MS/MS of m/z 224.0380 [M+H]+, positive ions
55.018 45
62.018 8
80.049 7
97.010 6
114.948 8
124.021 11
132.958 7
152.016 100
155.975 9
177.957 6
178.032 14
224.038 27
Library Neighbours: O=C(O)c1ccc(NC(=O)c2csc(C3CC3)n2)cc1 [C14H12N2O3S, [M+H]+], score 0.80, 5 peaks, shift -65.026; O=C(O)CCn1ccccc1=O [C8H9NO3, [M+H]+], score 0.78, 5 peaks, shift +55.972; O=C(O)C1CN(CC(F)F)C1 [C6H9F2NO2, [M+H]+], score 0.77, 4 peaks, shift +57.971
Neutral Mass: 223.0303
Formula: C10H9NO3S
Fragments: 178.032 C9H8NOS+, 152.016 C7H6NOS+, 55.018 C3H3O+
Smiles: c12ccc(C(=O)O)cc1NC(=O)CCS2
Name: 4-oxo-2,3,4,5-tetrahydro-1,5-benzothiazepine-7-carboxylic acid
Instrument: Orbitrap ID-X
Collision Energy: NCE 20/30/60 merged
